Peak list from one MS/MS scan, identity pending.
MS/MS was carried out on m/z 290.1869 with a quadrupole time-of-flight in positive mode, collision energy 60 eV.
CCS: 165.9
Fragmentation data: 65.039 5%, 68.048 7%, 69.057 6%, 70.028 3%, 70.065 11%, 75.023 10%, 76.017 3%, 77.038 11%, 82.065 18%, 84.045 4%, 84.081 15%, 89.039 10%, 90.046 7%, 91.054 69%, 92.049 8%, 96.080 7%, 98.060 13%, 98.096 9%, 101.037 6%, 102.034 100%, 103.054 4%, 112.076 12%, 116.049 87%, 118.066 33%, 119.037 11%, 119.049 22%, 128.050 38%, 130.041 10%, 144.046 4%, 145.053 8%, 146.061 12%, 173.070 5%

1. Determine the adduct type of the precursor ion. [M+H]+
2. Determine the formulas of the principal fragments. 128.050 C9H6N+; 118.066 C8H8N+; 116.049 C8H6N+; 102.034 C7H4N+; 91.054 C7H7+
3. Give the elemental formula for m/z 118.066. C8H8N+
4. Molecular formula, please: C16H23N3O2
5. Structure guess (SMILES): C(CN1CCOC(CN(C)C)C1)Oc1ccc(C#N)cc1
